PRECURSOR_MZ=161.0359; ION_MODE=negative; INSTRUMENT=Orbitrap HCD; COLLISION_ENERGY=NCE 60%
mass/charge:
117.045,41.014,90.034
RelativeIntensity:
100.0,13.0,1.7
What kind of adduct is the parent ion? [M-H]-. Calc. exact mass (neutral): 162.0429. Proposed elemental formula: C8H6N2O2. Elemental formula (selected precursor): C8H5N2O2-. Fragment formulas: 117.045 C7H5N2-. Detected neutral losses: CO2 (carbon dioxide) to 117.045. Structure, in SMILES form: O=C(O)c1ccc2nc[nH]c2c1.
